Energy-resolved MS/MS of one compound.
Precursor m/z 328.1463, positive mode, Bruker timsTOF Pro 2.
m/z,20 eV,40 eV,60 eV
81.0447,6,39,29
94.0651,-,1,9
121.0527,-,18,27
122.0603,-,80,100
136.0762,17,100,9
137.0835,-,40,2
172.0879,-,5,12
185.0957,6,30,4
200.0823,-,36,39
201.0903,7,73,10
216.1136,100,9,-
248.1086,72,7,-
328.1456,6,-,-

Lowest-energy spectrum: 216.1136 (C12H14N3O+) on top. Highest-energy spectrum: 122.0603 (C7H8NO+) on top.
1. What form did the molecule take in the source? [M+H]+
2. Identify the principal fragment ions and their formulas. 248.1086 C14H15FNO2+, 216.1136 C12H14N3O+, 200.0823 C11H10N3O+, 185.0957 C13H13O+, 137.0835 C8H11NO+, 136.0762 C8H10NO+, 122.0603 C7H8NO+, 121.0527 C7H7NO+
3. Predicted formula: C18H18FN3O2
4. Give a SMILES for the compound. COc1ccc(COc2cccc(F)c2)cc1NCc1ncc[nH]1
